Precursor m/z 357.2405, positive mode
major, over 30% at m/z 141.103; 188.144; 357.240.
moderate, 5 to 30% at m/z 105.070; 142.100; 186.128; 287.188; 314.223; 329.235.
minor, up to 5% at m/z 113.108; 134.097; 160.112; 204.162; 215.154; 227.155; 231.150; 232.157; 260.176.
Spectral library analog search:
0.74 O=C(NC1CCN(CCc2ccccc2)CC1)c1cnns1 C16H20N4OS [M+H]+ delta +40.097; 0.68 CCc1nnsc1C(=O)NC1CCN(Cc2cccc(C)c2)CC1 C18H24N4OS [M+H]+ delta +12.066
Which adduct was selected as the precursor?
[M+H]+
Candidate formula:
C19H28N6O
Precursor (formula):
C19H29N6O+
Major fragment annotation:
204.162 C13H20N2+; 188.144 C13H18N+; 186.128 C13H16N+; 141.103 C7H13N2O+; 105.070 C8H9+
What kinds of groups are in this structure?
amide; tertiary amine; benzene ring; piperidine
Proposed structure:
CC(C)c1nnnn1CC(=O)NC1CCN(CCc2ccccc2)CC1
MS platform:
Bruker timsTOF Pro 2
Collision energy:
20 eV
CCS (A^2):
189.2
